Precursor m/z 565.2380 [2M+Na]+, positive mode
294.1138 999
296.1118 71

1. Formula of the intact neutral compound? C13H21NO3S
2. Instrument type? Bruker timsTOF Pro 2
3. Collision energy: 20/40/60 eV combined
4. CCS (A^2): 243.1
